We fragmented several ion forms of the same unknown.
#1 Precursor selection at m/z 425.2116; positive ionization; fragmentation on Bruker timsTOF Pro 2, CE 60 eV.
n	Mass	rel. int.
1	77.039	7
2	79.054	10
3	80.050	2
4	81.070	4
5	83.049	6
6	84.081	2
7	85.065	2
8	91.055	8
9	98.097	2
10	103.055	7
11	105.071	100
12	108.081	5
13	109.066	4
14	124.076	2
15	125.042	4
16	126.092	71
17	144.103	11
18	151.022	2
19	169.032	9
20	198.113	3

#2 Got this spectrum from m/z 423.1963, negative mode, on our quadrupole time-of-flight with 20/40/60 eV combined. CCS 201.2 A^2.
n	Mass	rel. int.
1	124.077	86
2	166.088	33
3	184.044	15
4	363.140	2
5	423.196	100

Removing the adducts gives 424.2043 from 425.2116 as [M+H]+, 424.2036 from 423.1963 as [M-H]-.
Provide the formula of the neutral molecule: C21H32N2O5S. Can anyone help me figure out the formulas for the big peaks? from the [M-H]- precursor, 184.044 C8H10NO2S-, 166.088 C9H12NO2-, 124.077 C7H10NO-. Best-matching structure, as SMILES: Cc1ccc(C)c(S(=O)(=O)NCCC(=O)N2CCCC(CC(=O)OC(C)C)C2)c1. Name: propan-2-yl 2-{1-[3-(2,5-dimethylbenzenesulfonamido)propanoyl]piperidin-3-yl}acetate.
